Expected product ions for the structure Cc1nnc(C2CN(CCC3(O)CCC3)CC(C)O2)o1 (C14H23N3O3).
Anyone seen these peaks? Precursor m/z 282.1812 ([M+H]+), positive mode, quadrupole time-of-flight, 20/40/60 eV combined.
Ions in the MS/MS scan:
196.109 999
282.182 762
112.076 755
111.055 256
264.171 132
84.081 69
99.055 36
184.108 35
140.072 21
98.060 21
Collision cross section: 170.7
